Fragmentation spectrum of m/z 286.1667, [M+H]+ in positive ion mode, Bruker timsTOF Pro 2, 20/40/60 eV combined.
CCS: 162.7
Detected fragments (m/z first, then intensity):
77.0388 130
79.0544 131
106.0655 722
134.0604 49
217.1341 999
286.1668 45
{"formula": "C15H19N5O", "smiles": "CCc1ccnc(C(=O)N2CCCC2Cn2ccnn2)c1"}
